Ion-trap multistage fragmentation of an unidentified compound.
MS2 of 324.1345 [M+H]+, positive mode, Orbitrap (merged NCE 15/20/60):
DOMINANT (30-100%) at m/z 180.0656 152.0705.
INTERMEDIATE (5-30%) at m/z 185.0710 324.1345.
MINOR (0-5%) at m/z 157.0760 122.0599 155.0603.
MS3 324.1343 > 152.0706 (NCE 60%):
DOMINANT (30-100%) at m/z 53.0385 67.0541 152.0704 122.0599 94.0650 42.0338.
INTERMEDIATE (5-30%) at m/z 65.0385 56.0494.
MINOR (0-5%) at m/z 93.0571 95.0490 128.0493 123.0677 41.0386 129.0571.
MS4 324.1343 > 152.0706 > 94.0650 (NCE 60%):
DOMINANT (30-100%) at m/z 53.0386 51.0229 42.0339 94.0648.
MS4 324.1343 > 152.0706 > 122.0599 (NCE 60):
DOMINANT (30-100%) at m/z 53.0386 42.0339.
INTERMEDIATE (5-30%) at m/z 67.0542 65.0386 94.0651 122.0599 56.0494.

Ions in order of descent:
C18H18N3O3+ -(C10H8N2O)-> C8H10NO2+ -(C2H2O2)-> C6H8N+
C18H18N3O3+ -(C10H8N2O)-> C8H10NO2+ -(CH2O)-> C7H8NO+
formula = C18H17N3O3
smiles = Cc1cc(=O)c(OCC(=O)Nc2cccc3cccnc23)cn1C
